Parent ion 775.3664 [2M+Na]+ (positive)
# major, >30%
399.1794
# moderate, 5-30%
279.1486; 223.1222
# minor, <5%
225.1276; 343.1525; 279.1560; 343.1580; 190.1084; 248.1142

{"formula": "C22H24N4O2", "groups": "lactam; aniline nitrogen; benzene ring", "smiles": "CCc1nc(CN2CC(C)C(=O)N(Cc3ccccc3)c3ccccc32)no1", "instrument": "Bruker timsTOF Pro 2", "collision_energy": "20/40/60 eV combined", "ccs": "259.9"}
